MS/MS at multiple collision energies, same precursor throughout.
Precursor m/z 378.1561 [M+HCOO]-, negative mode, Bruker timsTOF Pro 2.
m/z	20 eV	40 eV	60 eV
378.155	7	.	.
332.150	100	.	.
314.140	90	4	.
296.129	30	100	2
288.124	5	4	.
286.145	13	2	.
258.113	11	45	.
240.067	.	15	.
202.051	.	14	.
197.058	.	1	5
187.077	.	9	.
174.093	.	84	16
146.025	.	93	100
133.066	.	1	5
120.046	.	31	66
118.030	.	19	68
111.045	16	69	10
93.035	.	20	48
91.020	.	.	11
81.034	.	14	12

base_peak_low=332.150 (C18H22NO5-); base_peak_high=146.025 (C8H4NO2-)
Determine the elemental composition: C18H23NO5. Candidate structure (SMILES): CC1(C)CC(NC(=O)C2=CC(O)C(O)C(O)C2)c2ccccc2O1.
